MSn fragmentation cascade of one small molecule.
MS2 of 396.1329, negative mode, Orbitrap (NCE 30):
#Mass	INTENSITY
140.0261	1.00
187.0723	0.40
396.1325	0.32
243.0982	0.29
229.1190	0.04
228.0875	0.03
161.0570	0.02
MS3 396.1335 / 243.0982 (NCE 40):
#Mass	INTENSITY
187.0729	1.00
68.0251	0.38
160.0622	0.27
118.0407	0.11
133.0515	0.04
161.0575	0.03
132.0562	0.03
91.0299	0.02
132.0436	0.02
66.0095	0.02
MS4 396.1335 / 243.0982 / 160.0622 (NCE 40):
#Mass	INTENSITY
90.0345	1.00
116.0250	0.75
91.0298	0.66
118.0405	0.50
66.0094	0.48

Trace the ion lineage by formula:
C19H19ClN7O-, minus C8H8ClN gives C11H11N6O-, minus C4H5NO gives C7H6N5-
1. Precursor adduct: [M-H]-
2. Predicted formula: C19H20ClN7O
3. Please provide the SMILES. n1cncn1-c1ccc(N2CCCC(C(=O)Nc3ccc(C)cc3Cl)C2)nn1
